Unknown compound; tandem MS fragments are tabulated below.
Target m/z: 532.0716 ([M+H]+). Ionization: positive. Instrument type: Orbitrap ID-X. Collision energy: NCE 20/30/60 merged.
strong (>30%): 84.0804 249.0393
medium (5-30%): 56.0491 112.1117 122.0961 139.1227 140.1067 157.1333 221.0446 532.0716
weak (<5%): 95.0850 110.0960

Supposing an [M+H]+ ion, M works out to 532.0716 - 1.0073 = 531.0643 Da.
Elemental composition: C21H21F3IN3O2, +2.4 ppm, RDBE 11.
Main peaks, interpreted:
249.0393 C13H6F3NO+, loss of C8H16IN2O
140.1067 C8H14NO+, loss of C13H8F3IN2O
122.0961 C8H12N+, loss of C13H10F3IN2O2
112.1117 C7H14N+, loss of C14H8F3IN2O2
84.0804 C5H10N+, loss of C16H12F3IN2O2; tetrahydropyridinium (piperidine type)
Bond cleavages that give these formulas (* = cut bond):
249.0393 *C(=O)c1ccc(F)c(F)c1Nc1ccc(*)cc1F
140.1067 *CC(O)(C*)C1CCCCN1
84.0804 *C1CCCCN1
Identified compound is Cobimetinib; C21H21F3IN3O2; O=C(c1ccc(F)c(F)c1Nc1ccc(I)cc1F)N1CC(O)(C2CCCCN2)C1
